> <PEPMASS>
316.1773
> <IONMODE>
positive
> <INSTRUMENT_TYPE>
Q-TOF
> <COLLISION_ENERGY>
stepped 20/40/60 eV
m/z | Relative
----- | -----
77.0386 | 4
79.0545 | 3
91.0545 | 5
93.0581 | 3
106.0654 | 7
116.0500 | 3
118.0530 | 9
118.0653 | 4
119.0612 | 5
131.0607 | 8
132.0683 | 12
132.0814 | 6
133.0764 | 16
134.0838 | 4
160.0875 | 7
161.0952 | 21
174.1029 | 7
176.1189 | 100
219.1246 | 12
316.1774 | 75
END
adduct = [M+H]+
formula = C16H21N5O2
name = 6-[1-(2,4-dimethyl-1,3-oxazole-5-carbonyl)pyrrolidin-2-yl]-N,N-dimethylpyridazin-3-amine
smiles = Cc1nc(C)c(C(=O)N2CCCC2c2ccc(N(C)C)nn2)o1
